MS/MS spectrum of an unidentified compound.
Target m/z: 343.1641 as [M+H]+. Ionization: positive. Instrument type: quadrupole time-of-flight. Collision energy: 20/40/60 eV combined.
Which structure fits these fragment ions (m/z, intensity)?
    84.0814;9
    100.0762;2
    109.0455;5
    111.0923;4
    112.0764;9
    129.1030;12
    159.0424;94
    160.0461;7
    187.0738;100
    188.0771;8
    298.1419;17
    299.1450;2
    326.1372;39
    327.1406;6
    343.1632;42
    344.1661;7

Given [M+H]+, one obtains M = 343.1641 - 1.0073 = 342.1568 Da.
54 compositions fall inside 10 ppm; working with C17H21F3N2O2 (+3.8 ppm; RDBE 7).
Can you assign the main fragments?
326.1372 C17H19F3NO2+, loss of ammonia (H3N)
298.1419 C16H19F3NO+, loss of formamide (or NH3 + CO) (CH3NO)
187.0738 C10H10F3+, loss of C7H12N2O2
129.1030 C6H13N2O+, loss of C11H9F3O
112.0764 C6H10NO+, loss of C11H12F3NO
111.0923 C6H11N2+, loss of C11H11F3O2
84.0814 C5H10N+, loss of C12H12F3NO2; tetrahydropyridinium (piperidine type)
Interpreted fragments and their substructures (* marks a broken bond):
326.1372 *C(=O)C1CCCN(C(=O)C(C)(C)c2cccc(C(F)(F)F)c2)C1
298.1419 *C1CCCN(C(=O)C(C)(C)c2cccc(C(F)(F)F)c2)C1
187.0738 *C(C)(C)c1cccc(C(F)(F)F)c1
129.1030 *N1CCCC(C(N)=O)C1
The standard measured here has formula C17H21F3N2O2 and structure CC(C)(C(=O)N1CCCC(C(N)=O)C1)c1cccc(C(F)(F)F)c1.
